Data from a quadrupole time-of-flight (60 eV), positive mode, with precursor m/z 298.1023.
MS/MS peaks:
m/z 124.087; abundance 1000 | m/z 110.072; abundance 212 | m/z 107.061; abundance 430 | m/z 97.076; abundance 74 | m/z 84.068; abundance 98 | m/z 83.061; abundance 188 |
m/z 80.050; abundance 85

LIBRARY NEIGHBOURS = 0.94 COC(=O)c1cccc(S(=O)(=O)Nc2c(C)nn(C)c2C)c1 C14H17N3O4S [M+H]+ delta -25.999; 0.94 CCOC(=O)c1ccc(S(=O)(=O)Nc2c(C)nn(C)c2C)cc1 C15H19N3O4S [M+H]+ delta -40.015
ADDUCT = [M+H]+
FORMULA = C13H16FN3O2S
PRECURSOR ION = C13H17FN3O2S+
SMILES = Cc1cc(F)ccc1S(=O)(=O)Nc1c(C)nn(C)c1C
